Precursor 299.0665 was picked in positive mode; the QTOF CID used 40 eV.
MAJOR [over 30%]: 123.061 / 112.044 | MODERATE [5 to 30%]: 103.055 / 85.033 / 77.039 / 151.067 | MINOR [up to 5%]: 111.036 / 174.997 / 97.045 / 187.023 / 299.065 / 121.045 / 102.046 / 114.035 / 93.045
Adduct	[M+H]+
Formula	C13H12F2N2O2S
Smiles	Cc1cc(S(=O)(=O)Nc2ccncc2F)cc(C)c1F
